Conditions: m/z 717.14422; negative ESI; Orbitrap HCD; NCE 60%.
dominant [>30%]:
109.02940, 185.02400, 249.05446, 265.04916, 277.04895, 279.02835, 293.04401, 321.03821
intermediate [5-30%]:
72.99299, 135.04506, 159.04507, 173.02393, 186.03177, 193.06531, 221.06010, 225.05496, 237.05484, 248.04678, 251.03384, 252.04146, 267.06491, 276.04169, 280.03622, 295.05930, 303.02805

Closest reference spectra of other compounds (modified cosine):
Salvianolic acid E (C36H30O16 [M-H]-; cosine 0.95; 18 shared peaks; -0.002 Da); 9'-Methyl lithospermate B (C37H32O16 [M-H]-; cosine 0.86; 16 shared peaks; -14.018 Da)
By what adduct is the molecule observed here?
[M-H]-
Composition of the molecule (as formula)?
C36H30O16
Molecule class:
2-arylbenzofuran flavonoids
Anyone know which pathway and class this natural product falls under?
Shikimates and Phenylpropanoids / Lignans
Substance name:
Salvianolic acid B
What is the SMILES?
O=C(C=Cc1ccc(O)c2c1C(C(=O)OC(Cc1ccc(O)c(O)c1)C(=O)O)C(c1ccc(O)c(O)c1)O2)OC(Cc1ccc(O)c(O)c1)C(=O)O
